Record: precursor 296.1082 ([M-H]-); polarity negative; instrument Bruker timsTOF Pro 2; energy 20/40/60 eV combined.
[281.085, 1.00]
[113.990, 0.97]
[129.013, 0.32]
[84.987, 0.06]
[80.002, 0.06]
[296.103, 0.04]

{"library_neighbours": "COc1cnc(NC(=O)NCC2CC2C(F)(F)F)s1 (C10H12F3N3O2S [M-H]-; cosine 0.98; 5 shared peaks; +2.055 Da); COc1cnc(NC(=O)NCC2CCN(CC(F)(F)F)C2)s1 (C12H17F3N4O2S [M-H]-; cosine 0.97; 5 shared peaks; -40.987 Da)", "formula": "C13H19N3O3S", "fragments": "281.085 C12H15N3O3S-, 129.013 C4H5N2OS-, 113.990 C3H2N2OS-, 84.987 C2HN2S-", "rdbe": "6", "smiles": "COc1cnc(NC(=O)NC2(C3CCCCO3)CC2)s1"}
